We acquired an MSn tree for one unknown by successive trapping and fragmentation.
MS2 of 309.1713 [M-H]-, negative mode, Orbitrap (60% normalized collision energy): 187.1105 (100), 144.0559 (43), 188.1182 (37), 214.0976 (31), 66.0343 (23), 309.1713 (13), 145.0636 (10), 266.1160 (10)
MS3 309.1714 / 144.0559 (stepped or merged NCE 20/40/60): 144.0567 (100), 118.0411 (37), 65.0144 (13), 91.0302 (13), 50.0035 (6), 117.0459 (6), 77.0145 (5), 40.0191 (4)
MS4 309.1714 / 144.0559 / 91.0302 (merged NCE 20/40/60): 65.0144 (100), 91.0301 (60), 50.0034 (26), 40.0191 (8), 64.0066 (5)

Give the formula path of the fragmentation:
C18H21N4O-, minus C10H15NO gives C8H6N3-, minus C3H3N gives C5H3N2-
Elemental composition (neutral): C18H22N4O
Q: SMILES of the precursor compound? CC(C)Cc1nc2ccc(NC(=O)C(C)n3cccc3)cc2[nH]1
